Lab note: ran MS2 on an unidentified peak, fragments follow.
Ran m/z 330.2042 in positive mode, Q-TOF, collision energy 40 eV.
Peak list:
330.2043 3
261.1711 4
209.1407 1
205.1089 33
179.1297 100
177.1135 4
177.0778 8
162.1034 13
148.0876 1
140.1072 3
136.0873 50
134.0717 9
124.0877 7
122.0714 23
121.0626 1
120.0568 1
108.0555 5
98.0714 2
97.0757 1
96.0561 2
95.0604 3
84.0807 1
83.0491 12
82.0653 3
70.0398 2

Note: [M+H]+ assumed; M = 330.2042 - 1.0073 = 329.1969 Da.
Taking C16H23N7O from the 23 candidates at 10 ppm (+1.6 ppm error, RDBE 9).
Candidate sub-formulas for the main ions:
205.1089 C10H13N4O+, loss of C6H11N3
179.1297 C9H15N4+, loss of C7H9N3O
177.0778 C8H9N4O+, loss of C8H15N3
162.1034 C9H12N3+, loss of C7H12N4O
136.0873 C7H10N3+, loss of C9H14N4O
134.0717 C7H8N3+, loss of C9H16N4O
124.0877 C6H10N3+, loss of C10H14N4O
122.0714 C6H8N3+, loss of C10H16N4O
83.0491 C5H7O+, loss of C11H17N7
With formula C16H23N7O, the structure that explains the spectrum is CC(C)C(C(=O)N1CCCN(c2cccnn2)CC1)n1cncn1.
